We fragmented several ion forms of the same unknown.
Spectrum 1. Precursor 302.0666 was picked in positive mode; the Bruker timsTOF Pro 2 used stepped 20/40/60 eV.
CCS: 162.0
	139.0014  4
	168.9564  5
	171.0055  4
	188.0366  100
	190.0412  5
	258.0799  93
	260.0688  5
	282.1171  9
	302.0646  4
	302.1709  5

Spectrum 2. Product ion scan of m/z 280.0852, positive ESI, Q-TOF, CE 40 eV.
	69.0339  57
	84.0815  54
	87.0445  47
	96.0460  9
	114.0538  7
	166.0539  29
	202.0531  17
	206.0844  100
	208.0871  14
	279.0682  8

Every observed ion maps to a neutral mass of 279.0774 from 302.0666 as [M+Na]+; 279.0779 from 280.0852 as [M+H]+.
- Suggest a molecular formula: C10H17NO6S
- Annotate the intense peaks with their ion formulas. from the [M+Na]+ precursor, 188.0366 C7H10NO3S+
- Annotation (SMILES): COC1CS(=O)(=O)CC1NC(=O)C(C)(C)C(=O)O
- Known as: 2-[(4-methoxy-1,1-dioxo-1lambda6-thiolan-3-yl)carbamoyl]-2,2-dimethylacetic acid
